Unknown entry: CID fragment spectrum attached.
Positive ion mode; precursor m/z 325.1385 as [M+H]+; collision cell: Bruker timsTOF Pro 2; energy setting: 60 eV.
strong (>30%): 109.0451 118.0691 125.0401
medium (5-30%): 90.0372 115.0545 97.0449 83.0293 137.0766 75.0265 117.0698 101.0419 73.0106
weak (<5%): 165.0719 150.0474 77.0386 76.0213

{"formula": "C16H21FN2O2S", "groups": "urea, thioether, benzene ring, aryl fluoride", "smiles": "O=C(NC1CCCOc2ccc(F)cc21)N1CCCSCC1"}
